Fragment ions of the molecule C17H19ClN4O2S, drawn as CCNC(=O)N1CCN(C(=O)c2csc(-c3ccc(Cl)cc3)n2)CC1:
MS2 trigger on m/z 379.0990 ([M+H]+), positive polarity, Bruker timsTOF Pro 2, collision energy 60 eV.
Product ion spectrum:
Strong (>30%): 150.012 / 193.984 / 220.994 / 221.978 | Medium (5-30%): 138.011 / 159.015 / 162.012 / 166.972 / 239.989 | Weak (<5%): 84.975 / 111.000 / 142.973
Collision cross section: 184.1
